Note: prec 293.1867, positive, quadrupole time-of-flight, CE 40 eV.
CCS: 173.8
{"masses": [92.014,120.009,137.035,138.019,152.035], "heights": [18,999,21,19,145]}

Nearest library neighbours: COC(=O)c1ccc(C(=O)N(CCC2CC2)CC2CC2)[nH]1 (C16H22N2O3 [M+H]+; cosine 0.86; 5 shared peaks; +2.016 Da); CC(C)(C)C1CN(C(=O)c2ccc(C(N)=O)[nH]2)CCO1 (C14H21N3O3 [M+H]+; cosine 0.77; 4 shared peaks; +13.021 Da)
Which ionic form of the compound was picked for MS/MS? [M+H]+
Which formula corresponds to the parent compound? C16H24N2O3
Fragmentation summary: 152.035 C7H6NO3+; 120.009 C6H2NO2+
Suggested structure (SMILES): COC(=O)c1cc(C(=O)N2CC(C(C)C)C2C(C)C)c[nH]1
